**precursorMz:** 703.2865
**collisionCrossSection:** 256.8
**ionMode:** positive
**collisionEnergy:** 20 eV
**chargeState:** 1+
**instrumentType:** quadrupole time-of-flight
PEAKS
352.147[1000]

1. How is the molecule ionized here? [2M+H]+
2. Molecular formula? C17H19F2N3O3
